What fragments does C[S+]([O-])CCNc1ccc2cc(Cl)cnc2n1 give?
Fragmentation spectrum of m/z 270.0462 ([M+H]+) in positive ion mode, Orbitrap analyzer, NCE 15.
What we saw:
204.0324|121; 206.0480|999; 207.0557|22; 252.0356|567; 270.0463|250
